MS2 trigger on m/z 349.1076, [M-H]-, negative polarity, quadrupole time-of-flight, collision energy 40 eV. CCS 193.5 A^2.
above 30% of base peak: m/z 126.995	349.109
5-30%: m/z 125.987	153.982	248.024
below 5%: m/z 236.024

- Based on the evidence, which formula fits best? C16H19ClN4O3
- Notes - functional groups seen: amide; phenol; tertiary amine; benzene ring; morpholine; pyrazole; aryl chloride
- Name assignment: 3-chloro-4-hydroxy-N-{1-[2-(morpholin-4-yl)ethyl]-1H-pyrazol-4-yl}benzamide
- Report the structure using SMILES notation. O=C(Nc1cnn(CCN2CCOCC2)c1)c1ccc(O)c(Cl)c1
